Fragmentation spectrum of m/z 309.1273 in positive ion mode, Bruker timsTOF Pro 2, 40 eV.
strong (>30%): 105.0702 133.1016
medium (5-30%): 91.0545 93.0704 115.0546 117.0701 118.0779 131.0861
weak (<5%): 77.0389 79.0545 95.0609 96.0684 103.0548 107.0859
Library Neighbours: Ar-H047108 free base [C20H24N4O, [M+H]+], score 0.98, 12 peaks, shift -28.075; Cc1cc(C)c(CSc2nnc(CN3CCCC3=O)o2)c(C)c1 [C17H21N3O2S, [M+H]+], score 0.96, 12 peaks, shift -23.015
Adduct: [M+H]+
Neutral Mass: 308.1195
Formula: C15H20N2O3S
Precursor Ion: C15H21N2O3S+
Fragments: 133.1016 C10H13+, 131.0861 C10H11+, 118.0779 C9H10+, 117.0701 C9H9+, 115.0546 C9H7+
Groups: sulfonamide, benzene ring
Smiles: Cc1cc(C)c(C)c(S(=O)(=O)Nc2c(C)noc2C)c1C
